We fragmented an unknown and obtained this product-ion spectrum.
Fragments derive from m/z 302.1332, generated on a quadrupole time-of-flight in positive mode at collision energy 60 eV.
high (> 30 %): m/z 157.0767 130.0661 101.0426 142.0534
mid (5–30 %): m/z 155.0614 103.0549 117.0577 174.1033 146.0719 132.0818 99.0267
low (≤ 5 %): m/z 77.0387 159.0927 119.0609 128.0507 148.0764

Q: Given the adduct [M+H]+, what is the neutral mass? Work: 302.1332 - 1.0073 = 301.1259 Da.
31 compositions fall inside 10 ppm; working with C16H19N3OS (+3.5 ppm; RDBE 9).
Top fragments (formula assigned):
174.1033 C10H12N3+, loss of C6H8OS
130.0661 C9H8N+, loss of C7H12N2OS
117.0577 C8H7N+, loss of C8H13N2OS
103.0549 C8H7+, loss of C8H13N3OS
101.0426 C5H9S+, loss of C11H11N3O
The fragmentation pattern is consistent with c1cc2c(c(-c3noc(C4CCCSC4)n3)n1)CCCC2, formula C16H19N3OS.
